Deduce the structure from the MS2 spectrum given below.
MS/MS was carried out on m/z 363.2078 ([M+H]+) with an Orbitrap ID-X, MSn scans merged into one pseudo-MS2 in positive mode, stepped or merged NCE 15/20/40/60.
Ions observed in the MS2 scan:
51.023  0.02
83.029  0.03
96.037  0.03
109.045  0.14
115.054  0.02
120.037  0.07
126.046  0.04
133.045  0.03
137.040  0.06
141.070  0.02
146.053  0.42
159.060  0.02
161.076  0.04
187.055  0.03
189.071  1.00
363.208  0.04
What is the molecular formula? C20H27FN2O3. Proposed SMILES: Cc1cc(F)ccc1-c1ccc(CNCC(C)(O)CN2CCOCC2)o1.
